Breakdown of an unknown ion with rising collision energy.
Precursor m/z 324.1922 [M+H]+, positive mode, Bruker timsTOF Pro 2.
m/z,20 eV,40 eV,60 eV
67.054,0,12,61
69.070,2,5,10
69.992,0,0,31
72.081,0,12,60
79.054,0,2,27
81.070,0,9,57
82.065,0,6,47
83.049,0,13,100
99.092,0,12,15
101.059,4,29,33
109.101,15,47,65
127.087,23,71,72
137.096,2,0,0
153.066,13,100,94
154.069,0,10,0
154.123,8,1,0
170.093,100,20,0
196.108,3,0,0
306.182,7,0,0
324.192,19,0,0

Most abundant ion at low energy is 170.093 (C7H12N3O2+); at high energy it is 83.049 (C5H7O+).
Q: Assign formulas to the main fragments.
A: 170.093 C7H12N3O2+; 153.066 C7H9N2O2+; 127.087 C6H11N2O+; 109.101 C8H13+; 101.059 C5H9O2+; 99.092 C5H11N2+; 83.049 C5H7O+; 82.065 C5H8N+
Q: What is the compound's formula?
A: C16H25N3O4
Q: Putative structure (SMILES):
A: CC(C)c1cc(NC(=O)NC(C)C2CC(C(=O)O)C2(C)C)no1
